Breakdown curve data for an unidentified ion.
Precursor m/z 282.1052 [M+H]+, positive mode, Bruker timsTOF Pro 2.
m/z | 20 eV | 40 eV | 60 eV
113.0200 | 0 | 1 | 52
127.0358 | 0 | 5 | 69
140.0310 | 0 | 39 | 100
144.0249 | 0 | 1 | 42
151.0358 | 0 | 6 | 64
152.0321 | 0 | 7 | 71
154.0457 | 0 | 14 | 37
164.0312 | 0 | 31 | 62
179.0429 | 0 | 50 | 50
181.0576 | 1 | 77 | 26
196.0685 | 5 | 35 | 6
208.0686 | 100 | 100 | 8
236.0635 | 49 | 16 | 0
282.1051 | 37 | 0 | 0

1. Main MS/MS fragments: 236.0635 C11H8F2N3O+; 208.0686 C10H8F2N3+; 196.0685 C9H8F2N3+; 181.0576 C9H7F2N2+; 179.0429 C9H5F2N2+; 164.0312 C9H4F2N+; 144.0249 C9H3FN+; 113.0200 C6H3F2+
2. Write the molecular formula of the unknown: C13H13F2N3O2
3. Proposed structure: CCOCC(=O)Nc1cc(-c2cccc(F)c2F)n[nH]1
